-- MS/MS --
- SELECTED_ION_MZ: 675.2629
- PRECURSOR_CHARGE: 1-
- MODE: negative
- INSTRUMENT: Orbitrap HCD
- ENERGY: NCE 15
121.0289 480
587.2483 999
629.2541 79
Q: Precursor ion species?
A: [M+HCOO]-
Q: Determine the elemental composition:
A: C33H42O12
Q: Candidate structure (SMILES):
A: CC(=O)OC1CC2(O)C(OC(=O)c3ccccc3)C3C4(OC(C)=O)COC4CC(O)C3(C)C(O)C(OC(C)=O)C(=C1C)C2(C)C
Q: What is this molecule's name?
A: 9-Dihydro-13-acetylbaccatin III
